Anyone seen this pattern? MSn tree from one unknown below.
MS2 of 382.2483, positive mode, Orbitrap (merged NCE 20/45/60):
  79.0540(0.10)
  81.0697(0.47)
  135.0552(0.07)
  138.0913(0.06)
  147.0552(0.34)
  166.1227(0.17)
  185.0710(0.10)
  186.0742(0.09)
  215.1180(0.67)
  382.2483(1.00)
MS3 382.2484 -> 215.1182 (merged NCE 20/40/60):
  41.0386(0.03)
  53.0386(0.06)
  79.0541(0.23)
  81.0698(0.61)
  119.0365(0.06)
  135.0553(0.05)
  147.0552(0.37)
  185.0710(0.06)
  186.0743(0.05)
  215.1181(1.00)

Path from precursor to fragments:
C23H32N3O2+ -(C10H17NO)-> C13H15N2O+
Which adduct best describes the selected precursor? [M+H]+. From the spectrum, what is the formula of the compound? C23H31N3O2. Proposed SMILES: CC1(C2CC2)CCN(C(=O)C(=O)Nc2ccc(N3CC4CCC3C4)cc2)CC1.
